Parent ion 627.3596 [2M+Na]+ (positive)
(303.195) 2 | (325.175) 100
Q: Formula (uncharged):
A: C15H22N6O
Q: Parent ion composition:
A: C30H44N12NaO2+
Q: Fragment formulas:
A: 325.175 C15H22N6NaO+
Q: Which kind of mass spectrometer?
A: Bruker timsTOF Pro 2
Q: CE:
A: 40 eV
Q: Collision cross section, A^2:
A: 255.0
